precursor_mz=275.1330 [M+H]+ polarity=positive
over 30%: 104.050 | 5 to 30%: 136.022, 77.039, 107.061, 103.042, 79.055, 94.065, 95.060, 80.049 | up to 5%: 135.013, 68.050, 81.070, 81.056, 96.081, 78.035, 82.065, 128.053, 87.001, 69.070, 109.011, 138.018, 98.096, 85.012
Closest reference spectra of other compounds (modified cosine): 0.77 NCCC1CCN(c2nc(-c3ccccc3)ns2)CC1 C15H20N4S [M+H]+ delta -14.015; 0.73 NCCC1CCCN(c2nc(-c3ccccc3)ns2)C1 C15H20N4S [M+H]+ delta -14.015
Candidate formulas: C14H18N4S (+1.8 ppm), C11H19FN4OS (-2.3 ppm), C13H20ClFN2O (+3.3 ppm), C13H23ClN2S (-4.8 ppm), C13H22O4S (+6.7 ppm); 18 CHNOPSFCl formulas within 10 ppm
Which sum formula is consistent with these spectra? C14H18N4S
Index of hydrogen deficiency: 8
Identify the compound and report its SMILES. CC(N)C1CCN(c2nc(-c3ccccc3)ns2)C1
Q: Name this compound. 1-[1-(3-phenyl-1,2,4-thiadiazol-5-yl)pyrrolidin-3-yl]ethan-1-amine
MS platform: Bruker timsTOF Pro 2
Which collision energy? 60 eV
CCS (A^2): 164.2
